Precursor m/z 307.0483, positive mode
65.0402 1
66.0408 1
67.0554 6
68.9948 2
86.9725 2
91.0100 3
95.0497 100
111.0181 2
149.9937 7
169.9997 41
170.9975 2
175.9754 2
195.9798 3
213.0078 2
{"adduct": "[M+H]+", "neutral_mass": "306.0398", "candidate_formulas": "C8H12F2O10 (+3.8 ppm), C10H9F3N4O2S (+3.9 ppm), C12H10N4O4S (-4.1 ppm), C14H12Cl2N4 (-9.4 ppm), C17H7FN2O3 (-10.0 ppm); 79 CHNOPSFCl formulas within 10 ppm", "formula": "C10H9F3N4O2S", "precursor_ion": "C10H10F3N4O2S+", "fragments": "195.9798 C4HF3N3OS+; 169.9997 C3H3F3N3S+; 149.9937 C3H2F2N3S+; 67.0554 C5H7+", "smiles": "CC(NC(=O)Nc1nnc(C(F)(F)F)s1)c1ccco1", "instrument": "Bruker timsTOF Pro 2", "collision_energy": "20/40/60 eV combined", "ccs": "236.3"}
